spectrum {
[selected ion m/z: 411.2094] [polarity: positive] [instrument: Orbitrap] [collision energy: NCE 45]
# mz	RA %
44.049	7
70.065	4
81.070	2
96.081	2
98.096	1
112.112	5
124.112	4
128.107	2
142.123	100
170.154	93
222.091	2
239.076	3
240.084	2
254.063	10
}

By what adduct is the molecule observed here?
[M+H]+
Neutral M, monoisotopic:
410.2028
Parent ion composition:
C24H31N2O2S+
Which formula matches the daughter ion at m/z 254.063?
C15H12NOS+
What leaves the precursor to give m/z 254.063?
C9H19NO
Identify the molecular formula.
C24H30N2O2S
Name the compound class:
Organoheterocyclic compounds > Benzothiazines > Phenothiazines
What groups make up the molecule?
ketone, alcohol, tertiary amine, aniline nitrogen, benzene ring, piperidine
Structure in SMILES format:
CC(=O)c1ccc2c(c1)N(CCCN1CCC(CCO)CC1)c1ccccc1S2
Name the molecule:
Piperacetazine
